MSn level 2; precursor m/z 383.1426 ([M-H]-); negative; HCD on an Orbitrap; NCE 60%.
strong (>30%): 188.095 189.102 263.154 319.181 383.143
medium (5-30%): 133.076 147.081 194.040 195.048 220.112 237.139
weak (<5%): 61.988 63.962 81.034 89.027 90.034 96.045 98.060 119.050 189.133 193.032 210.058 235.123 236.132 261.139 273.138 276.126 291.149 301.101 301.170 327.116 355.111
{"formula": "C21H24N2O3S", "smiles": "O=C1CCCCN1c1cccc(NS(=O)(=O)c2ccc3c(c2)CCCC3)c1"}
